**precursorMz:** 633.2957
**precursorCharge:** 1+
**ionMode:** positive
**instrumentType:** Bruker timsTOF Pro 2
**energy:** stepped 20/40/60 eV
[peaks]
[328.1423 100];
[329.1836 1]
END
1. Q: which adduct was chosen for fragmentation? [2M+Na]+
2. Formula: C19H19N3O
